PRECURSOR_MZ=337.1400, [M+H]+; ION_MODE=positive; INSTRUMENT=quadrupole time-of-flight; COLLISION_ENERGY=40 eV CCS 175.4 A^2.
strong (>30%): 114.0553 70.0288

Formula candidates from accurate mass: C16H20N2O6 (+1.7 ppm), C13H24ClF3O4 (+3.6 ppm), C14H25FN2O2S2 (-4.2 ppm); 64 CHNOPSFCl formulas within 10 ppm
Formula: C16H20N2O6
Peak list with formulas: 114.0553 C5H8NO2+, 70.0288 C3H4NO+
Structural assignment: O=C(Oc1ccccc1OC(=O)N1CCOCC1)N1CCOCC1
Substance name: 2-(morpholine-4-carbonyloxy)phenyl morpholine-4-carboxylate
